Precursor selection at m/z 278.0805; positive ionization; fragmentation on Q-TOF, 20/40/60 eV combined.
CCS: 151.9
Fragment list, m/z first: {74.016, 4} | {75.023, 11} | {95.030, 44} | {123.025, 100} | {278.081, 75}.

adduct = [M+H]+
formula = C12H11F4NO2
smiles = O=C(c1ccccc1F)N1CCC(O)(C(F)(F)F)C1
